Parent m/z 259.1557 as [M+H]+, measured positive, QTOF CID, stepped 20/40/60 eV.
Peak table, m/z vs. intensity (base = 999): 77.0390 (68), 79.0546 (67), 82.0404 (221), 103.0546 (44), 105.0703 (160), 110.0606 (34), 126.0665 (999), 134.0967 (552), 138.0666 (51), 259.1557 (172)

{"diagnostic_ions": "77.0390 = phenyl", "formula": "C14H18N4O", "smiles": "Cc1cccc(C)c1NCc1nnc2n1CCOC2"}
